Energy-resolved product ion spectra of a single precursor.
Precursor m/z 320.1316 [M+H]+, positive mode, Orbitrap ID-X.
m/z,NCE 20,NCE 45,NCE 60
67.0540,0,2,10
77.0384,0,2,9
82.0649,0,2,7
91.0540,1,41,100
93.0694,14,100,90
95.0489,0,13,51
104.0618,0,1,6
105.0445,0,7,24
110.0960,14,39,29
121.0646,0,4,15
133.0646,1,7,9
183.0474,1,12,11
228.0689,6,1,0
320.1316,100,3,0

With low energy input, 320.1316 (C17H22NO3S+) is the prominent product ion; with high energy input, 91.0540 (C7H7+) is.
- Interpreted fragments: 183.0474 C9H11O2S+, 121.0646 C8H9O+, 110.0960 C7H12N+, 95.0489 C6H7O+, 93.0694 C7H9+, 91.0540 C7H7+
- Elemental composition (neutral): C17H21NO3S
- Proposed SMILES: O=S(C)(=O)c1ccc(CCC(=O)N2C3C=CCC2CC3)cc1
